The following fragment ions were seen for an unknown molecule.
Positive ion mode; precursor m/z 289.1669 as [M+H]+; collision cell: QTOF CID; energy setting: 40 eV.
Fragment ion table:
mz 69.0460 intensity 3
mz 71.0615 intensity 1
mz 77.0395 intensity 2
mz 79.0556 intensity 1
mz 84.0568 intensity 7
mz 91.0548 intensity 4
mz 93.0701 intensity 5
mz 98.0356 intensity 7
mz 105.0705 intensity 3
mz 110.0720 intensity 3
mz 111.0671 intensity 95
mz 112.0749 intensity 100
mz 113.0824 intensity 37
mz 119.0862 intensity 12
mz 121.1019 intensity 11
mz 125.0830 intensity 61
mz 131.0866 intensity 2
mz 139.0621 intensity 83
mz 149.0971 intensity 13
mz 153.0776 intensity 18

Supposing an [M+H]+ ion, M works out to 289.1669 - 1.0073 = 288.1596 Da.
Against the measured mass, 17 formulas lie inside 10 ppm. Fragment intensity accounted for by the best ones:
C12H21FN4O3 -0.5 ppm, 100%
C13H25N2O3P -2.3 ppm, 100%
C15H20N4O2 +3.5 ppm, 100%
C10H21ClN8 +6.4 ppm, 100%
C10H18F2N8 -9.1 ppm, 100%
Coverage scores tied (C15H20N4O2, C10H21ClN8); formula set to C15H20N4O2 (+3.5 ppm, RDBE 8).
Annotated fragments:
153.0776 C6H9N4O+, loss of C9H12O
139.0621 C5H7N4O+, loss of C10H14O
125.0830 C5H9N4+, loss of C10H12O2
113.0824 C4H9N4+, loss of C11H12O2
111.0671 C4H7N4+, loss of C11H14O2
ID: Cc1cc(C)c(OCC(=O)Nc2nc(C)nn2C)c(C)c1  FORMULA: C15H20N4O2
